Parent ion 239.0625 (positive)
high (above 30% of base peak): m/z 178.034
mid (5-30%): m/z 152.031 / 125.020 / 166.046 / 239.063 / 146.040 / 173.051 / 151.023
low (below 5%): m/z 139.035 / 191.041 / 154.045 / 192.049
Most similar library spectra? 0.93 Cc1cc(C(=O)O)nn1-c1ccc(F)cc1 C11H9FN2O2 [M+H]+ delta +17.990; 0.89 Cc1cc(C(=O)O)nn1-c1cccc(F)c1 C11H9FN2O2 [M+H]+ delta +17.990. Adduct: [M+H]+. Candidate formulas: C11H8F2N2O2 (-0.7 ppm), C13H12ClFO (-3.6 ppm), C8H15ClN2O2S (+4.0 ppm); 9 CHNOPSFCl formulas within 5 ppm. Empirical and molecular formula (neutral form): C11H8F2N2O2. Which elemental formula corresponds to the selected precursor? C11H9F2N2O2+. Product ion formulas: 192.049 C10H6F2N2+; 191.041 C10H5F2N2+; 178.034 C9H4F2N2+; 173.051 C10H6FN2+. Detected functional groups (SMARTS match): carboxylic acid; benzene ring; pyrazole; aryl fluoride. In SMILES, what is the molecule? Cc1cc(C(=O)O)nn1-c1ccc(F)cc1F. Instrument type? Orbitrap ID-X. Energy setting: NCE 60.
